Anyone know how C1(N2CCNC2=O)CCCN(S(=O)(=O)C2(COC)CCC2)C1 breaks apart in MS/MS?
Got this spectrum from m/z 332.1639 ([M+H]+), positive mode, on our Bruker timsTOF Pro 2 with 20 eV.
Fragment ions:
(332.1641,6) C14H26N3O4S+,
(268.2026,29),
(236.1763,59),
(216.0809,9) C8H14N3O2S+,
(208.1450,3),
(198.0703,27) C8H12N3OS+,
(170.1294,100) C8H16N3O+,
(99.0808,9) C6H11O+,
(84.0813,2) C5H10N+
